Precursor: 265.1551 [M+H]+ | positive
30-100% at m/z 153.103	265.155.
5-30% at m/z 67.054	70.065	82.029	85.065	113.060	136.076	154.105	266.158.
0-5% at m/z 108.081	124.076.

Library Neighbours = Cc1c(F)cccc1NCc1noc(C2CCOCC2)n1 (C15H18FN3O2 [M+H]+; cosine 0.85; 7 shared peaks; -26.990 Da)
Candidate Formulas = C7H20N8OS (-1.0 ppm), C14H20N2O3 (+1.6 ppm), C12H25O4P (-4.6 ppm), C7H17FN8O2 (+7.5 ppm), C12H17FN6 (-7.8 ppm); 12 CHNOPSFCl formulas within 10 ppm
Formula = C14H20N2O3
Fragments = 153.103 C8H13N2O+; 136.076 C8H10NO+; 85.065 C5H9O+; 82.029 C4H4NO+; 70.065 C4H8N+
Smiles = Cc1cc(C2CCCN2C(=O)C2CCCOC2)on1
Instrument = Bruker timsTOF Pro 2
Collision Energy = stepped 20/40/60 eV
Ccs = 158.3
